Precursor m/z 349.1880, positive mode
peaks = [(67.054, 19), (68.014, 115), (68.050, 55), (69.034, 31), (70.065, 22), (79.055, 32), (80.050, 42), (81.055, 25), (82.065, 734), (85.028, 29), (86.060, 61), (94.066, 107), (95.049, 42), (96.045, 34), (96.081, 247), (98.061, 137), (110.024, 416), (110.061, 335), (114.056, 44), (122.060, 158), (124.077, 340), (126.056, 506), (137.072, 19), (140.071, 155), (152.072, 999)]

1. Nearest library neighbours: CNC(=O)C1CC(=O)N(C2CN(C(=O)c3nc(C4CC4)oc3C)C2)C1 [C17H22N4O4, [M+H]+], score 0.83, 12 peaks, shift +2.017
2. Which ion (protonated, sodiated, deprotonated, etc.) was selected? [M+H]+
3. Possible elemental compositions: C16H29ClN2O4 (-2.5 ppm), C17H24N4O4 (+2.8 ppm), C15H29FN4S2 (-3.0 ppm), C12H25ClN8O2 (+5.2 ppm); 39 CHNOPSFCl formulas within 10 ppm
4. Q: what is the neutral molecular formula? C17H24N4O4
5. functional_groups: amide; lactam
6. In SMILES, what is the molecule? CNC(=O)C1CC(=O)N(C2CN(C(=O)c3nc(C(C)C)oc3C)C2)C1
7. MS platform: Bruker timsTOF Pro 2
8. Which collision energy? 60 eV
9. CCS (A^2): 180.1
